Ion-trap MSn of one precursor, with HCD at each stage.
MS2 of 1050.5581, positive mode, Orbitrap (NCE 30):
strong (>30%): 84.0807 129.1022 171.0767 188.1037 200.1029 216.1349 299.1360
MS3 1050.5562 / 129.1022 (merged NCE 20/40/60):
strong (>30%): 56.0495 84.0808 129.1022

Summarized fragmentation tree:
C46H76N13O15+, minus C40H63N11O14 gives C6H13N2O+
{"adduct": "[M+H]+", "formula": "C46H75N13O15", "smiles": "CC(=O)NCC(=O)NC(C)C(=O)NC(CCC(N)=O)C(=O)NC(Cc1ccccc1)C(=O)NC(CO)C(=O)NC(CCCCN)C(=O)NC(C(=O)NC(C)C(=O)NC(C)C(=O)NC(CCCCN)C(=O)O)C(C)O"}
